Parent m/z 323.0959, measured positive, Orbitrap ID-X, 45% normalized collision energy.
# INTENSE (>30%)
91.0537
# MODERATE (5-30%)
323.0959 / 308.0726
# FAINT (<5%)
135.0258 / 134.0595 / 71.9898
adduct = [M+H]+
formula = C17H14N4OS
precursor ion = C17H15N4OS+
fragments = 308.0726 C16H12N4OS+; 91.0537 C7H7+
smiles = COc1ccccc1-c1nnc2sc(Cc3ccccc3)nn12
